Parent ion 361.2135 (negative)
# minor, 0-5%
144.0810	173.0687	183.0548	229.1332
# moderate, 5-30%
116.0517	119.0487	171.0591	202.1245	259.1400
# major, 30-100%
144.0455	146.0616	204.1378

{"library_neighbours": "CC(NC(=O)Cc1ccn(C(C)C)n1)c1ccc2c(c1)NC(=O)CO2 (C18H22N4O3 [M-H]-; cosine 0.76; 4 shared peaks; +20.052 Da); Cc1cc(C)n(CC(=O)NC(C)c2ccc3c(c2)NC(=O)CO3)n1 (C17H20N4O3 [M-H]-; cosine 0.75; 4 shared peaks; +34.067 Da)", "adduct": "[M-H]-", "candidate_formulas": "C20H30N2O4 (+0.6 ppm), C18H32F2N2OS (+1.2 ppm), C20H31ClN4 (-8.1 ppm); 31 CHNOPSFCl formulas within 10 ppm", "formula": "C20H30N2O4", "fragments": "202.1245 C13H16NO-; 171.0591 C10H7N2O-; 146.0616 C9H8NO-; 144.0455 C9H6NO-; 116.0517 C8H6N-", "smiles": "OC(=O)CN(C(=O)c1ccc(CN2CC(C)OC(C)C2)cc1)C(C)CC", "instrument": "Bruker timsTOF Pro 2", "collision_energy": "60 eV", "ccs": "199.0"}
